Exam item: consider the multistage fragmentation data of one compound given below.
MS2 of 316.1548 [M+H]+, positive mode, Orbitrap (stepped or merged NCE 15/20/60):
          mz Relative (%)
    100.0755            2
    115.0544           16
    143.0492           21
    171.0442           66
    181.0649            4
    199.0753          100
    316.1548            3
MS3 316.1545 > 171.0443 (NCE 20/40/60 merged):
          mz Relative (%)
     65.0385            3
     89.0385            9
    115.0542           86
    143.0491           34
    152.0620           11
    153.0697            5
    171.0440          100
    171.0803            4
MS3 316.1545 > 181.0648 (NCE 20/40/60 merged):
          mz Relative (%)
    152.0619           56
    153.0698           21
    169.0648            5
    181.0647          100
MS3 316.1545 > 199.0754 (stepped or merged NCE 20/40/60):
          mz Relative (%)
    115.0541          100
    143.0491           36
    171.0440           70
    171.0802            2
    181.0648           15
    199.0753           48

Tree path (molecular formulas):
C18H22NO4+ -(C7H15NO2)-> C11H7O2+
C18H22NO4+ -(C5H13NO3)-> C13H9O+
C18H22NO4+ -(C5H11NO2)-> C13H11O2+
Formula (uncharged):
C18H21NO4
Elucidated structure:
c12ccccc1ccc(OCC)c2C(=O)N1CC(O)CC(O)C1
